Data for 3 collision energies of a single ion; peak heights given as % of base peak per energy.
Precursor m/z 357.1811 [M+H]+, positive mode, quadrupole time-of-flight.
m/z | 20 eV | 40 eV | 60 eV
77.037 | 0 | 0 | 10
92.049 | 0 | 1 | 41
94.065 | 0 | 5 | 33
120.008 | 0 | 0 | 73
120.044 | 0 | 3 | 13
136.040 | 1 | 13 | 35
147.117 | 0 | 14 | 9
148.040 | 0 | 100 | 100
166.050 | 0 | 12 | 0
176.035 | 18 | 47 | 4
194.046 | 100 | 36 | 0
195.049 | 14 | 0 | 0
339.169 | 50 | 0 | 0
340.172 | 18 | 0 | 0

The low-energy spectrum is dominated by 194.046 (C9H8NO4+), the high-energy spectrum by 148.040 (C8H6NO2+).
1. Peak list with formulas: 339.169 C20H23N2O3+; 194.046 C9H8NO4+; 176.035 C9H6NO3+; 166.050 C8H8NO3+; 148.040 C8H6NO2+; 147.117 C11H15+; 136.040 C7H6NO2+; 120.044 C7H6NO+
2. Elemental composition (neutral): C20H24N2O4
3. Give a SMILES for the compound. Cc1cc(C)c(CCNC(=O)COC(=O)c2ccc(C)[nH]c2=O)c(C)c1
4. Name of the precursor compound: {[2-(2,4,6-trimethylphenyl)ethyl]carbamoyl}methyl 6-methyl-2-oxo-1,2-dihydropyridine-3-carboxylate
